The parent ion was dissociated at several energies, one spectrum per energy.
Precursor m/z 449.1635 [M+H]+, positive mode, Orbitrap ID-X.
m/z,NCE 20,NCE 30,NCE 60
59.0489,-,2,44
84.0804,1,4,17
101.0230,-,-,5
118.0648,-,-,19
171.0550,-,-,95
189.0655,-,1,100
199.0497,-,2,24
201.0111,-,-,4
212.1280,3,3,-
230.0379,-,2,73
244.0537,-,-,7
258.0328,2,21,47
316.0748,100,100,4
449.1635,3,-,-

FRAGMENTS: 316.0748 C15H14N3O3S+; 258.0328 C12H8N3O2S+; 230.0379 C11H8N3OS+; 118.0648 C8H8N+; 59.0489 C3H7O+
FORMULA: C24H24N4O3S
SMILES: C(=O)(CSc1nc2c([nH]c3ccccc32)c(=O)n1CCOC)N1CCCc2ccccc21
